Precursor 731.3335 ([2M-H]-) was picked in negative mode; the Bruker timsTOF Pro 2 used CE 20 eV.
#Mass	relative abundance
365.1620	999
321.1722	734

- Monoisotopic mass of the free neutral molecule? 366.1692
- Which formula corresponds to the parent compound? C20H22N4O3
- Peak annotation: 365.1620 C20H21N4O3-; 321.1722 C19H21N4O-
- Groups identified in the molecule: carboxylic acid; amide; benzene ring; pyridine; pyrazole
- Proposed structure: CCC(NC(=O)c1cc(C)nc2c1c(C)nn2C)(C(=O)O)c1ccccc1
- Compound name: 2-phenyl-2-({1,3,6-trimethyl-1H-pyrazolo[3,4-b]pyridin-4-yl}formamido)butanoic acid
